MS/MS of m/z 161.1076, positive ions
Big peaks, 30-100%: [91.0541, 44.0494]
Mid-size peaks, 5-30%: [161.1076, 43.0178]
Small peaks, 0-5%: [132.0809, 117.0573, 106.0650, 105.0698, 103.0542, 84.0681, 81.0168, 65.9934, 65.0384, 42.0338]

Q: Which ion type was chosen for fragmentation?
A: [M+H]+
Q: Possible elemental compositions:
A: C10H12N2 (+1.7 ppm)
Q: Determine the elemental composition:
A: C10H12N2
Q: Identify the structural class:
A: Benzenoids / Benzene and substituted derivatives
Q: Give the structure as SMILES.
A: c1ccc(CC2=NCCN2)cc1
Q: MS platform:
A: Orbitrap ID-X
Q: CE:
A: 60% (normalized)
